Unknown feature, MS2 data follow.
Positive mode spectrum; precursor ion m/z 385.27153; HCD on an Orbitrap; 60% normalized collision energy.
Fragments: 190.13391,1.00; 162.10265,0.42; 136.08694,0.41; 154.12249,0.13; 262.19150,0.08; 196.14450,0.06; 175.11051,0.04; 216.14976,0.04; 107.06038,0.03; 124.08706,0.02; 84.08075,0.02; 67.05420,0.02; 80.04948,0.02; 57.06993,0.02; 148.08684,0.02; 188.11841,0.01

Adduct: [M+H]+
Neutral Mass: 384.2638
Precursor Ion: C21H33N6O+
Formula: C21H32N6O
Rdbe: 9
Groups: methoxy, piperidine, pyrimidine
Smiles: C1CCC(Nc2cc(COC)nc(C(C)(C)C)n2)CN1c1cc(CC)ncn1
Name: 2-tert-butyl-N-[1-(6-ethylpyrimidin-4-yl)piperidin-3-yl]-6-(methoxymethyl)pyrimidin-4-amine
